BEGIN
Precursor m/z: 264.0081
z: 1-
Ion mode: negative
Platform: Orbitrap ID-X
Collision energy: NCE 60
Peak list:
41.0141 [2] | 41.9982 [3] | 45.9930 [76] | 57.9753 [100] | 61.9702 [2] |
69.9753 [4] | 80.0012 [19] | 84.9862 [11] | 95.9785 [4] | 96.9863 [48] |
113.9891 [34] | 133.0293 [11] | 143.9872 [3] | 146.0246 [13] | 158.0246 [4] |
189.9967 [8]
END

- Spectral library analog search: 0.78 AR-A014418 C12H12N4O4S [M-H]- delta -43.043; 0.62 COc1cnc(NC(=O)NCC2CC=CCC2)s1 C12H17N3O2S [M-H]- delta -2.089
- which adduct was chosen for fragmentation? [M-H]-
- Top-ranked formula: C10H7N3O4S
- Formula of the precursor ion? C10H6N3O4S-
- Give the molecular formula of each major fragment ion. 113.9891 C3H2N2OS-, 96.9863 C3HN2S-, 95.9785 C3N2S-, 84.9862 C2HN2S-, 45.9930 NO2-
- Characteristic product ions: 41.9982 = cyanate
- rdbe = 9
- Likely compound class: Benzoic acids and derivatives
- Which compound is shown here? Tizoxanide
- Deduced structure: O=C(Nc1ncc([N+](=O)[O-])s1)c1ccccc1O
